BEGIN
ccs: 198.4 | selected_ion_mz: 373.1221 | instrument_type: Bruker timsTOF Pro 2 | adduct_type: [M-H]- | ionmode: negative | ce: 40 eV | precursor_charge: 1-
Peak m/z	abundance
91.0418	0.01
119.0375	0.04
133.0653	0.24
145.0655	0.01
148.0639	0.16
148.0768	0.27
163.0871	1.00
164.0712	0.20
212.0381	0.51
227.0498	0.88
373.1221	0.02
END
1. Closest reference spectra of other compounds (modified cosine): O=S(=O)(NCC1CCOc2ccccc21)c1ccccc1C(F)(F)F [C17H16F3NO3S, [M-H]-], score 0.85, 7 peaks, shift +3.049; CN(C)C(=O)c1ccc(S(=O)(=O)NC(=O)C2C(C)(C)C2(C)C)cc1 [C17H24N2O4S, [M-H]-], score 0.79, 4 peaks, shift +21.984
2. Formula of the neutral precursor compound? C19H22N2O4S
3. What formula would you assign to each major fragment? 227.0498 C9H11N2O3S-; 212.0381 C9H10NO3S-; 148.0768 C9H10NO-; 133.0653 C9H9O-
4. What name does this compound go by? 4-{[(3,4-dihydro-2H-1-benzopyran-4-yl)methyl]sulfamoyl}-N,N-dimethylbenzamide
5. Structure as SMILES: c1ccc2c(c1)C(CNS(=O)(=O)c1ccc(C(=O)N(C)C)cc1)CCO2
